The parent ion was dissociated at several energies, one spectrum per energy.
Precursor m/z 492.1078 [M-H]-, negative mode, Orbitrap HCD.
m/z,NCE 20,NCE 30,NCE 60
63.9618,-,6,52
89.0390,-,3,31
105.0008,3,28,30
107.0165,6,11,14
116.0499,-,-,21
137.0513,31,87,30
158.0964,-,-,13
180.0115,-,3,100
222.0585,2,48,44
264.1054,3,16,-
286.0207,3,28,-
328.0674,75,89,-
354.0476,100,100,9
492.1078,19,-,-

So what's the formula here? C22H24FN3O5S2. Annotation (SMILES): S(=O)(=O)(CCC)c1c(S(=O)(=O)CCC)c2ccccn2c1C(=O)NN=Cc1cccc(F)c1.
